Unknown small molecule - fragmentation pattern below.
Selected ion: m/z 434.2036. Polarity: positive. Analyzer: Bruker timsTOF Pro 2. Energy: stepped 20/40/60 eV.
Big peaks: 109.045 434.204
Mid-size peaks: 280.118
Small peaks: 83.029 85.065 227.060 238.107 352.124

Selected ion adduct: [M+H]+
Best-fit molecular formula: C21H28FN5O2S
What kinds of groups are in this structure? amide; thioether; benzene ring; aryl fluoride
What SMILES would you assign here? O=C(CSc1nnnn1CC1CCCO1)N(Cc1ccc(F)cc1)C1CCCCC1
